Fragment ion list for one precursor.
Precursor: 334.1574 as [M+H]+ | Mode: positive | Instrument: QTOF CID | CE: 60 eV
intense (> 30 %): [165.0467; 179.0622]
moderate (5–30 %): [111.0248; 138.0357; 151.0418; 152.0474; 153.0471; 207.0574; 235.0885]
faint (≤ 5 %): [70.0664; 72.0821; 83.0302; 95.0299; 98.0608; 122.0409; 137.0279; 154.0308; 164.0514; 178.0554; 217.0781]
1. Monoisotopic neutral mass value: 333.1489
2. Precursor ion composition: C17H21FN3O3+
3. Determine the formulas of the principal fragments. 235.0885 C12H12FN2O2+, 179.0622 C9H8FN2O+, 165.0467 C8H6FN2O+
4. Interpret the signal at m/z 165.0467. C8H6FN2O+
5. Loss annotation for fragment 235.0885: C5H9NO
6. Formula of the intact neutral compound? C17H20FN3O3
7. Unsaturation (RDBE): 9
8. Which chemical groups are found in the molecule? amide, alcohol, aniline nitrogen, benzene ring, piperidine, pyrrolidine, aryl fluoride
9. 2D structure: O=C(N1CCCC1)C1(O)CCCN(c2nc3cc(F)ccc3o2)C1
10. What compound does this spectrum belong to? 1-(5-fluoro-1,3-benzoxazol-2-yl)-3-(pyrrolidine-1-carbonyl)piperidin-3-ol
